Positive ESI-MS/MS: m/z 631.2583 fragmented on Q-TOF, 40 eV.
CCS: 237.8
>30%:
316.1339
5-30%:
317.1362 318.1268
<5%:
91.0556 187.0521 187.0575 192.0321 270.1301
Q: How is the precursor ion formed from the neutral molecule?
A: [2M+H]+
Q: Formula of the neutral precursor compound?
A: C13H21N3O4S
Q: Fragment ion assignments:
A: 187.0521 C7H11N2O2S+
Q: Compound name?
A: 1-[(1-ethyl-3,5-dimethyl-1H-pyrazol-4-yl)sulfonyl]piperidine-4-carboxylic acid
Q: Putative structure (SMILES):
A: CCn1nc(C)c(S(=O)(=O)N2CCC(C(=O)O)CC2)c1C
